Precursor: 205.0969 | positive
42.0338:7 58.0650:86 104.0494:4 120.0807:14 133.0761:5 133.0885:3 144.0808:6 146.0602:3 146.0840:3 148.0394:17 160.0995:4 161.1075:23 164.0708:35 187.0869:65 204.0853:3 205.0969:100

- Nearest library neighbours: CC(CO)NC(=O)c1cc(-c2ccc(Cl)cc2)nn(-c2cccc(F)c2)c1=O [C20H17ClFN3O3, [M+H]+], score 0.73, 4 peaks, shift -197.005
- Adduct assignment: [M+H]+
- Exact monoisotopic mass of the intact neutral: 204.0899
- Which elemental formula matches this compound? C11H12N2O2
- For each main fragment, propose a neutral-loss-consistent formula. 187.0869 C11H11N2O+; 164.0708 C9H10NO2+; 58.0650 C3H8N+
- Functional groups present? carboxylic acid, aniline nitrogen, benzene ring
- Name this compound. 4-(3-methyl-4,5-dihydro-1H-pyrazol-1-yl)benzoic acid
- Structure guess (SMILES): CC1=NN(c2ccc(C(=O)O)cc2)CC1
- MS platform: Orbitrap ID-X
- Which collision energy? NCE 20
